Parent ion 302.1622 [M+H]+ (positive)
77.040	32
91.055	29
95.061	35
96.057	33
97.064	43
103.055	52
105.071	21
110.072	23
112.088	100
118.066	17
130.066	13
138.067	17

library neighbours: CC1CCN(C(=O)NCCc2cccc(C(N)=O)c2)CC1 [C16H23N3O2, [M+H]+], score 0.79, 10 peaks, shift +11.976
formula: C15H19N5O2
fragments: 112.088 C5H10N3+, 110.072 C5H8N3+, 105.071 C8H9+, 103.055 C8H7+, 96.057 C4H6N3+, 95.061 C5H7N2+, 91.055 C7H7+, 77.040 C6H5+
smiles: Cc1cn(C)nc1NC(=O)NCCc1cccc(C(N)=O)c1
instrument: Bruker timsTOF Pro 2
collision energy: 60 eV
ccs: 166.6
